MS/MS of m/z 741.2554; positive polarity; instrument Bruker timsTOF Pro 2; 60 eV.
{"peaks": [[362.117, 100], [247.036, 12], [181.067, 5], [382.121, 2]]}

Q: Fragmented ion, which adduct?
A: [2M+Na]+
Q: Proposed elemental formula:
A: C20H19F2NO3
Q: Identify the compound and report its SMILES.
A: CC1(C)C(CNC(=O)c2ccccc2-c2ccccc2C(=O)O)C1(F)F
Q: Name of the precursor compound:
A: 2'-{[(2,2-difluoro-3,3-dimethylcyclopropyl)methyl]carbamoyl}-[1,1'-biphenyl]-2-carboxylic acid
